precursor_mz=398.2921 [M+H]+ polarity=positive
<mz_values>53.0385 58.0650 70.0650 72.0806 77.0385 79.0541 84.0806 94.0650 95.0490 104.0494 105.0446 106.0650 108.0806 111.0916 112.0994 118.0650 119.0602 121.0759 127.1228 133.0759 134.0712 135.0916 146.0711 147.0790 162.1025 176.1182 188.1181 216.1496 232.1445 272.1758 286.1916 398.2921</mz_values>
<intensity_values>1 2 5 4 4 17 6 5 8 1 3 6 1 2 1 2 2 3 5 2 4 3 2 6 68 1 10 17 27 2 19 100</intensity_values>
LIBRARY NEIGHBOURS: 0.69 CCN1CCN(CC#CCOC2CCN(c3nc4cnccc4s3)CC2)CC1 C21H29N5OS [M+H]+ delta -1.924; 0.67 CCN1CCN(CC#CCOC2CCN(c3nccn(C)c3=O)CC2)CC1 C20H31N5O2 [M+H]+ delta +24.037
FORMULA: C23H35N5O
PRECURSOR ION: C23H36N5O+
SMILES: CCN1CCN(CC#CCOC2CCN(c3ncnc4c3CCCC4)CC2)CC1
INSTRUMENT: Orbitrap ID-X, MSn scans merged into one pseudo-MS2
COLLISION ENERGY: NCE 20/40/60 merged
